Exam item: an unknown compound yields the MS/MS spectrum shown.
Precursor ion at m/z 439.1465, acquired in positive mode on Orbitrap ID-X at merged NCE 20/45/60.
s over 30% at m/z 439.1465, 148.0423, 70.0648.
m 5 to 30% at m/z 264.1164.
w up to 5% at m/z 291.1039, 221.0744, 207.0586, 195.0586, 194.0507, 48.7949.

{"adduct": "[M+H]+", "precursor_ion": "C19H27N4O4S2+", "fragments": "264.1164 C13H18N3OS+, 148.0423 C5H10NO2S+, 70.0648 C4H8N+", "diagnostic_ions": "70.0648 = pyrrolinium (proline/pyrrolidine immonium)", "formula": "C19H26N4O4S2", "smiles": "COc1ccc(C)c2sc(N3CCN(C(=O)C4CCCN4S(C)(=O)=O)CC3)nc12"}
